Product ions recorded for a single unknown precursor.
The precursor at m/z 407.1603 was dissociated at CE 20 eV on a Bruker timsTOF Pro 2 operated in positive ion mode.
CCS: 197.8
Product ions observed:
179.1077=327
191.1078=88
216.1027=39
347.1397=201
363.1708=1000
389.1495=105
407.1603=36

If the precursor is [M+H]+, then M = 407.1603 - 1.0073 = 406.1530 Da.
Searched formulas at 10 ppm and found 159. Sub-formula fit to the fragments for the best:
C23H22N2O5 +0.4 ppm, 100%
C16H22N8O3S -1.3 ppm, 100%
C13H20F2N8O5 +1.4 ppm, 100%
C10H21F3N8O6 -1.5 ppm, 100%
C20H23FN2O6 -2.4 ppm, 100%
Tie-break: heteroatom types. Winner C23H22N2O5 (+0.4 ppm, RDBE 14); runner-up C16H22N8O3S needs more element kinds.
Assigned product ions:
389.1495 C23H21N2O4+, loss of water (H2O)
363.1708 C22H23N2O3+, loss of carbon dioxide (CO2)
347.1397 C21H19N2O3+, loss of acetic acid (C2H4O2)
191.1078 C12H15O2+, loss of C11H8N2O3
179.1077 C11H15O2+, loss of C12H8N2O3
Conclusion: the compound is COc1cc2c(cc1OC)C(CC(=O)O)N(C(=O)c1ccc3ccccc3n1)CC2, formula C23H22N2O5.
